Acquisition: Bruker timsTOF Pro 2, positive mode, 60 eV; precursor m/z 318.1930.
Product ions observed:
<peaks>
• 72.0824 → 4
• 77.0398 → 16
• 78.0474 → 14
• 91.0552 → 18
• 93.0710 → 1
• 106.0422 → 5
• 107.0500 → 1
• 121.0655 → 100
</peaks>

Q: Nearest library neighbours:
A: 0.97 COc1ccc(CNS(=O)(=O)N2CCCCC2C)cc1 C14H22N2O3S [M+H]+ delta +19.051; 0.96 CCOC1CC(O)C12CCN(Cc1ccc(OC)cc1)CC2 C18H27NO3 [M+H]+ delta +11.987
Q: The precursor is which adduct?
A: [M+H]+
Q: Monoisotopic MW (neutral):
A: 317.1852
Q: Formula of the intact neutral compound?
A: C16H23N5O2
Q: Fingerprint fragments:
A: 121.0655 = methoxybenzyl, 91.0552 = benzyl/tropylium, 77.0398 = phenyl
Q: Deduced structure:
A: COc1ccc(CNC(=O)Nc2ccn(CCN(C)C)n2)cc1
